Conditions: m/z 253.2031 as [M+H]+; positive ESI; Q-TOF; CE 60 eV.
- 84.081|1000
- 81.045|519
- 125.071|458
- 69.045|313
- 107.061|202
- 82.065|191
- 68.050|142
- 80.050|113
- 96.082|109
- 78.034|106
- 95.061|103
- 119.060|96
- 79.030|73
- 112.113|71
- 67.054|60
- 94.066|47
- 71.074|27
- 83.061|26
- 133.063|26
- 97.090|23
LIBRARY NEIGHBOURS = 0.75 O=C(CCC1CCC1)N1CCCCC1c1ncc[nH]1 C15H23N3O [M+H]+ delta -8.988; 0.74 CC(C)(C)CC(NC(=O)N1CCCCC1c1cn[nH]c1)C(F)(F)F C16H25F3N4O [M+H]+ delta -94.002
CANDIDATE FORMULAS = C10H25FN4O2 (-1.3 ppm), C13H24N4O (+3.2 ppm)
FORMULA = C13H24N4O
FRAGMENTS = 125.071 C6H9N2O+, 107.061 C6H7N2+, 84.081 C5H10N+, 82.065 C5H8N+, 81.045 C4H5N2+, 80.050 C5H6N+, 69.045 C3H5N2+, 68.050 C4H6N+
SMILES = N(CC(O)Cn1cccn1)C1(CN(C)C)CCC1
